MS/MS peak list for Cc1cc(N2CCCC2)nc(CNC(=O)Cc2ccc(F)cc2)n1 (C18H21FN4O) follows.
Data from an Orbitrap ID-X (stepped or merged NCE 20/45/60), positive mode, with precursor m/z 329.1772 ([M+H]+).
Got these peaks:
strong (>30%): 329.177 [C18H22FN4O+] 193.145 [C10H17N4+] 70.065 [C4H8N+]
medium (5-30%): 177.126 [C10H15N3+] 109.045 [C7H6F+] 176.118 [C10H14N3+] 164.118 [C9H14N3+] 107.060 [C6H7N2+]
weak (<5%): 311.167 [C18H20FN4+] 149.095 [C8H11N3+] 66.034
